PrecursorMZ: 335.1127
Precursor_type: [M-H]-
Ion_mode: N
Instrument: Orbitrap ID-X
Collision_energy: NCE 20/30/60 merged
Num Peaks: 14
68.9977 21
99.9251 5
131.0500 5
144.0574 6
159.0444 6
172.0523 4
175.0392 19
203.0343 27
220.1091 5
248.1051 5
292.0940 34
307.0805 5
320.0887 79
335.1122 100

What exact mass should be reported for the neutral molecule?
336.1209
Possible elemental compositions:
C8H17ClF4N8 (-0.3 ppm), C10H23ClF2N4O2S (+0.4 ppm), C18H19ClF2N2 (-1.5 ppm), C17H20O7 (-2.8 ppm), C15H19F3O5 (+4.5 ppm); 34 CHNOPSFCl formulas within 5 ppm
Which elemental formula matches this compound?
C17H20O7
Fragment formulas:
320.0887 C16H16O7-; 307.0805 C15H15O7-; 292.0940 C15H16O6-; 248.1051 C14H16O4-; 220.1091 C13H16O3-; 203.0343 C11H7O4-; 175.0392 C10H7O3-; 159.0444 C10H7O2-
Structural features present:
aldehyde, phenol, methoxy, benzene ring
Compound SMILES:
COCCOCCc1c(C)c2cc(OC)c(O)c(C=O)c2oc1=O
